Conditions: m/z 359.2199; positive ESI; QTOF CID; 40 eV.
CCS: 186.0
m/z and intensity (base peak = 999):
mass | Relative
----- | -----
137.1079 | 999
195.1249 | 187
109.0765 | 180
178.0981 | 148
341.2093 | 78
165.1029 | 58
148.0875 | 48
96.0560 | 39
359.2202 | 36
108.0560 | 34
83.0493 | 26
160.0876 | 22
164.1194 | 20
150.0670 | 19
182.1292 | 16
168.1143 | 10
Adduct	[M+H]+
Formula	C18H26N6O2
Smiles	CCn1nc(C)c(CC(=O)NC2CCOCC2Nc2ccncn2)c1C
Name	2-(1-ethyl-3,5-dimethyl-1H-pyrazol-4-yl)-N-[(3S,4S)-3-[(pyrimidin-4-yl)amino]oxan-4-yl]acetamide
